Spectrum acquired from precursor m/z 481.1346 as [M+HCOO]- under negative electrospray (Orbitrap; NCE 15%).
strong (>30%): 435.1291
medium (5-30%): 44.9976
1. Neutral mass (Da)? 436.1362
2. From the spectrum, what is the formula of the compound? C21H29BrN2O3
3. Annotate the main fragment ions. 435.1291 C21H28BrN2O3-
4. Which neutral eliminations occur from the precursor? CH2O2 (formic acid from the adduct) to 435.1291
5. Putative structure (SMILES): O=C1CC(C(=O)NCC2(c3ccc(Br)cc3)CCOCC2)CN1CC(C)C
